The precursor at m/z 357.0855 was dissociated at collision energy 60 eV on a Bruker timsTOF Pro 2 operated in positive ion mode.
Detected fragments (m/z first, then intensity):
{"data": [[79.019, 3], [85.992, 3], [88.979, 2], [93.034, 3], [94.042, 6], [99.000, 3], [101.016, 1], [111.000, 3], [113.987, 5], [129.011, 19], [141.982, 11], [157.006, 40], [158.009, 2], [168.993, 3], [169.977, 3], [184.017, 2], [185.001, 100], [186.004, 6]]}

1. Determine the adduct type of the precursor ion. [M+H]+
2. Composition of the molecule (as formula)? C15H17ClN2O6
3. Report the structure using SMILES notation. COc1cc(C(=O)N2CCCC2C(=O)O)cc(Cl)c1OCC(N)=O
